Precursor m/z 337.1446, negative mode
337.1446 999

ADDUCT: [M-H]-
CANDIDATE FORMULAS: C21H22O4 (+0.2 ppm), C18H23FO5 (-3.2 ppm), C14H19FN6O3 (+4.8 ppm); 26 CHNOPSFCl formulas within 5 ppm
FORMULA: C21H22O4
INSTRUMENT: Orbitrap ID-X
COLLISION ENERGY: NCE 20%
